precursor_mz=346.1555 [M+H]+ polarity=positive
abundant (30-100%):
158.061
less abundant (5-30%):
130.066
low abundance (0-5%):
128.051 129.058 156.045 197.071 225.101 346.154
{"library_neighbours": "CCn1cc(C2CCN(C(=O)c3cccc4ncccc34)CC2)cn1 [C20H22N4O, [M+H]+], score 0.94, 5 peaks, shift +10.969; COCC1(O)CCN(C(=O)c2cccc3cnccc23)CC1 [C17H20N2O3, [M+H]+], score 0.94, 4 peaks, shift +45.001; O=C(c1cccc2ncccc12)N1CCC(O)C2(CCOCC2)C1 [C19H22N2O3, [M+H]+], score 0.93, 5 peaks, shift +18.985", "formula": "C21H19N3O2", "fragments": "158.061 C10H8NO+; 156.045 C10H6NO+; 130.066 C9H8N+", "rdbe": "14", "smiles": "O=C(Nc1ccccc1)C1CCCN1C(=O)c1cccc2ncccc12", "instrument": "Bruker timsTOF Pro 2", "collision_energy": "40 eV", "ccs": "186.7"}
